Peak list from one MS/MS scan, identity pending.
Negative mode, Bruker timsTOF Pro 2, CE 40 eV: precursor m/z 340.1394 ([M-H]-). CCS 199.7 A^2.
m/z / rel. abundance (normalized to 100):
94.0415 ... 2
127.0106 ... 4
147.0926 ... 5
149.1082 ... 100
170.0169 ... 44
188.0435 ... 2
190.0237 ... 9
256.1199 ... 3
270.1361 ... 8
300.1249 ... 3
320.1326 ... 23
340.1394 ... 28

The [M-H]- assignment implies a neutral mass of 340.1394 + 1.0073 = 341.1467 Da.
10 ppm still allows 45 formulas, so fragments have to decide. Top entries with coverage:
C7H20ClF4N9 +0.1 ppm, 94%
C10H24FN7OS2 -0.3 ppm, 96%
C15H18F3N5O +1.0 ppm, 98%
Candidate C15H18F3N5O preferred (+1.0 ppm, RDBE 8); candidates such as C10H24FN7OS2 achieve the same coverage only with more heteroatom kinds.
Sub-formulas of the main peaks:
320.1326 C15H16F2N5O-, loss of hydrogen fluoride (FH)
270.1361 C14H16N5O-, loss of CHF3
190.0237 C6H3F3N3O-, loss of C9H14N2
170.0169 C6H2F2N3O-, loss of C9H15FN2
149.1082 C9H13N2-, loss of C6H4F3N3O
147.0926 C9H11N2-, loss of C6H6F3N3O
127.0106 C5HF2N2-, loss of C10H16FN3O
We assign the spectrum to 3-cyclohexyl-N-[1-(2,2,2-trifluoroethyl)-1H-pyrazol-3-yl]-1H-pyrazole-5-carboxamide, formula C15H18F3N5O, SMILES O=C(Nc1ccn(CC(F)(F)F)n1)c1cc(C2CCCCC2)n[nH]1.
